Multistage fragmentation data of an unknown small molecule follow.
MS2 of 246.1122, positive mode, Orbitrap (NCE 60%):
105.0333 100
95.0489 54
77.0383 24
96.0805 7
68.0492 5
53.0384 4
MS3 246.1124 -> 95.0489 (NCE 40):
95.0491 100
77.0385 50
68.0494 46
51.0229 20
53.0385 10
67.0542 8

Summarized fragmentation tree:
C14H16NO3+ -(C8H9NO2)-> C6H7O+
adduct: [M+H]+
formula: C14H15NO3
smiles: C(=O)(O)C1C2CCC(C2)N1C(=O)c1ccccc1
